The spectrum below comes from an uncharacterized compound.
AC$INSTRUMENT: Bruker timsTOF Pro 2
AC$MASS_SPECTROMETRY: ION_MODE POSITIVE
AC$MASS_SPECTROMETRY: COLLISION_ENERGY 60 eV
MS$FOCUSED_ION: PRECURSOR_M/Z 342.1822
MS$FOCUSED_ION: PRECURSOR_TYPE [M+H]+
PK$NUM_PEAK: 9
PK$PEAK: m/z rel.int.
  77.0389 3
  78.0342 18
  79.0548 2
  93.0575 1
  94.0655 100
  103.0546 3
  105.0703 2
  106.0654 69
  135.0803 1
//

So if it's [M+H]+, the molecule itself is 342.1822 - 1.0073 = 341.1749 Da.
Even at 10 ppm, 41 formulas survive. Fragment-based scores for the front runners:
C19H23N3O3 +2.9 ppm, 100%
C17H20FN7 -4.4 ppm, 100%
C24H23NO -8.9 ppm, 100%
Fragments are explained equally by C19H23N3O3 and C17H20FN7; identified formula C19H23N3O3 (+2.9 ppm, RDBE 10).
Assign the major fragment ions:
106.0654 C7H8N+, loss of C12H16N2O3
103.0546 C8H7+, loss of C11H17N3O3
94.0655 C6H8N+, loss of C13H16N2O3
78.0342 C5H4N+, loss of C14H20N2O3
The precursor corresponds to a C19H23N3O3 species with structure O1CC(NC(=O)N(C)CCc2ccccn2)Cc2cccc(OC)c21.
